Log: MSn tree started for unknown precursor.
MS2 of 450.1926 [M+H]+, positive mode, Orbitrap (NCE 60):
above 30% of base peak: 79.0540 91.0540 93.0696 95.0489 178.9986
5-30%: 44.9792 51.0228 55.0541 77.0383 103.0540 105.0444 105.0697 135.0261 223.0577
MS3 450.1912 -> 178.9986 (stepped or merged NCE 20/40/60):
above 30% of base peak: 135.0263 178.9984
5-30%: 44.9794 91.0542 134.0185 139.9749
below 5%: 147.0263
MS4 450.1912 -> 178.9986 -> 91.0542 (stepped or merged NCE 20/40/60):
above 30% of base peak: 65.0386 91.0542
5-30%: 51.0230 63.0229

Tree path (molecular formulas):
C27H32NOS2+ -(C18H25NO)-> C9H7S2+ -(C2S2)-> C7H7+
Formula: C27H31NOS2
Class: Organoheterocyclic compounds > Bi- and oligothiophenes
Smiles: CCN(CC=CC#CC(C)(C)C)Cc1cccc(OCc2cc(-c3ccsc3)cs2)c1
